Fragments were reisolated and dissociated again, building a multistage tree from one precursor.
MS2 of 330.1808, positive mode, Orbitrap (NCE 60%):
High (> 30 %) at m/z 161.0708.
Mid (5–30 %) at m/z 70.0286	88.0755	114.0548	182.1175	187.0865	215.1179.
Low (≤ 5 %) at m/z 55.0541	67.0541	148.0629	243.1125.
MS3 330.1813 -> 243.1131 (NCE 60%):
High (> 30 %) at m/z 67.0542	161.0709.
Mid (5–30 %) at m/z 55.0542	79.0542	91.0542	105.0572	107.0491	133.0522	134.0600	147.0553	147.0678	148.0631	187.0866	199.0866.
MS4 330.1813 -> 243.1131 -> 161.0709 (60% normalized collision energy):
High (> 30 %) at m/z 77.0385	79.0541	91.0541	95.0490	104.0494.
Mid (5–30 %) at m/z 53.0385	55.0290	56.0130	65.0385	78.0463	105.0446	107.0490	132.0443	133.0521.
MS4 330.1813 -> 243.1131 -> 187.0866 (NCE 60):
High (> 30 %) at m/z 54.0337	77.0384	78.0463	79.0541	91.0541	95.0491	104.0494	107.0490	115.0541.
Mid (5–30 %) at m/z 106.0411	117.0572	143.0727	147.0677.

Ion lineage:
C18H24N3O3+ -(C4H9NO)-> C14H15N2O2+ -(C5H6O)-> C9H9N2O+
C18H24N3O3+ -(C4H9NO)-> C14H15N2O2+ -(C3H4O)-> C11H11N2O+
adduct: [M+H]+
formula: C18H23N3O3
smiles: Cc1ccc2oc(N3CCC(C(=O)N4CCOCC4)CC3)nc2c1
